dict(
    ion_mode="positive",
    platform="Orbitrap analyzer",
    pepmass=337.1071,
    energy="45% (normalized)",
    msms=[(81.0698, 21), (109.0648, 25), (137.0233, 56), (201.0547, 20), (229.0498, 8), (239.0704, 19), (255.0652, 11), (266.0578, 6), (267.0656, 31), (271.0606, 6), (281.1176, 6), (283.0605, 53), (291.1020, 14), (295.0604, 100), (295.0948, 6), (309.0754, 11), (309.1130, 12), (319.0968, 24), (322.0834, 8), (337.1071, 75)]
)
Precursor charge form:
[M+H]+
What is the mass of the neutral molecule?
336.0998
Ion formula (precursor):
C20H17O5+
Major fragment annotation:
322.0834 C19H14O5+; 319.0968 C20H15O4+; 309.1130 C19H17O4+; 309.0754 C18H13O5+; 295.0604 C17H11O5+; 291.1020 C19H15O3+; 267.0656 C16H11O4+; 255.0652 C15H11O4+
Formula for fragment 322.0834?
C19H14O5+
Precursor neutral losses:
CH3 (a methyl radical) to 322.0834, H2O (water) to 319.0968, CO (carbon monoxide) to 309.1130, C2H4 (ethylene) to 309.0754
Give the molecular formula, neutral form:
C20H16O5
How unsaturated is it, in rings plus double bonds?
13
So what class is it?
Phenylpropanoids and polyketides > Isoflavonoids
Where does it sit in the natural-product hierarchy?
Shikimates and Phenylpropanoids / Isoflavonoids / Isoflavones
Key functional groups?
phenol; benzene ring
Annotation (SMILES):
CC1(C)C=Cc2c(ccc(-c3coc4cc(O)ccc4c3=O)c2O)O1
State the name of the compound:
Glabrone
